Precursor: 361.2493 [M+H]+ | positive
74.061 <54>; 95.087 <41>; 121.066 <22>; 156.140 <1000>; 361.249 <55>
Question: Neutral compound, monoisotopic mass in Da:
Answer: 360.2413
Question: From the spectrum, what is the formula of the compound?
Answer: C21H32N2O3
Question: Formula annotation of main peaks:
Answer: 156.140 C9H18NO+; 95.087 C7H11+; 74.061 C3H8NO+
Question: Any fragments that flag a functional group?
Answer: 121.066 = methoxybenzyl
Question: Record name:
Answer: 6-cyclobutyl-N-{2-[(4-methoxyphenyl)methyl]propyl}-1,4-oxazepane-4-carboxamide
Question: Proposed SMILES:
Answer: COc1ccc(CC(C)CNC(=O)N2CCOCC(C3CCC3)C2)cc1
Question: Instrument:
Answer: Bruker timsTOF Pro 2
Question: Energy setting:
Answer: stepped 20/40/60 eV
Question: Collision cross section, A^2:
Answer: 185.5
